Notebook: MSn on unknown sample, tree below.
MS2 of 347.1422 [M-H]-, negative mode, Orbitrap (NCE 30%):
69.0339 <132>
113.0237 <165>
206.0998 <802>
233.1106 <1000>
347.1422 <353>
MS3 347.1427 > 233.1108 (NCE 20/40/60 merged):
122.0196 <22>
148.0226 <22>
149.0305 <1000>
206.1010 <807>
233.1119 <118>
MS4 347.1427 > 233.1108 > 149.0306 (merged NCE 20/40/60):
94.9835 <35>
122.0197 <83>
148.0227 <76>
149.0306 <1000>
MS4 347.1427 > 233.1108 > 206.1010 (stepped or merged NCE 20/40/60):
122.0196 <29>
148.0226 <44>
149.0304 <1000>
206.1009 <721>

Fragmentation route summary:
C18H23N2O3S- -(C5H6O3)-> C13H17N2S- -(C5H10N)-> C8H7NS-
C18H23N2O3S- -(C5H6O3)-> C13H17N2S- -(CHN)-> C12H16NS-
{"formula": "C18H24N2O3S", "smiles": "CC(C)(C)C1CCc2c(sc(NC(=O)CCCC(=O)O)c2C#N)C1"}
